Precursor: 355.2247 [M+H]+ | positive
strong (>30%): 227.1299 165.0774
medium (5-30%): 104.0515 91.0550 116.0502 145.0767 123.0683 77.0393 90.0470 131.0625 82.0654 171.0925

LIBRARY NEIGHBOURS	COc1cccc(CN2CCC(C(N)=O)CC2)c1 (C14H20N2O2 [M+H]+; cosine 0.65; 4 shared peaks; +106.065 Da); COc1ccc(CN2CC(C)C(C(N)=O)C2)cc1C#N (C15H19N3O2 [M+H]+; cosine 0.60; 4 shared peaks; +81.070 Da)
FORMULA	C19H26N6O
FRAGMENTS	227.1299 C13H15N4+, 165.0774 C7H9N4O+, 145.0767 C9H9N2+, 123.0683 C5H7N4+, 116.0502 C8H6N+, 104.0515 C7H6N+, 91.0550 C7H7+, 77.0393 C6H5+
DIAGNOSTIC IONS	91.0550 = benzyl/tropylium, 77.0393 = phenyl
SMILES	CN1CCN(Cc2ccc(C(=O)Nc3nnc(C4CC4)n3C)cc2)CC1
INSTRUMENT	Bruker timsTOF Pro 2
COLLISION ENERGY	60 eV
CCS	199.8
